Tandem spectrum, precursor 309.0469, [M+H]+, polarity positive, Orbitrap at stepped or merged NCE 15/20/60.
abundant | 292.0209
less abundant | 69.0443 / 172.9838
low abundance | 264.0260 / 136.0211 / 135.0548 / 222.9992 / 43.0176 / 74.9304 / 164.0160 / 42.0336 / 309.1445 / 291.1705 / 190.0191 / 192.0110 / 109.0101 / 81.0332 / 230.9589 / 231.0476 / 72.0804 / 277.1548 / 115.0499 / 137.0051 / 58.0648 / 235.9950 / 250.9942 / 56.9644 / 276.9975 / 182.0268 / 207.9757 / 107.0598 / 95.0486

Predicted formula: C12H12N4O2S2
Substructures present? amide, nitrile, thioether, furan
Structure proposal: Cc1nnc(SCC(=O)Nc2oc(C)c(C)c2C#N)s1
